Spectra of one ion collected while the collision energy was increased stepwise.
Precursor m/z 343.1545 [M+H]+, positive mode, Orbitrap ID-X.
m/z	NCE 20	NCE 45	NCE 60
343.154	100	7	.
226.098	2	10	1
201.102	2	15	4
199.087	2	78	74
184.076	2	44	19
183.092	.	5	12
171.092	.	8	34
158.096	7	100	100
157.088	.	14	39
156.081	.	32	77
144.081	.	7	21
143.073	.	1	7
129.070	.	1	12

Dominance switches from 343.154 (C21H19N4O+) to 158.096 (C11H12N+) across the collision energy range.
- Which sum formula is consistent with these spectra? C21H18N4O
- Structure, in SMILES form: Cc1ccc2nc(C)c(C(=O)NN=Cc3c[nH]c4ccccc34)cc2c1
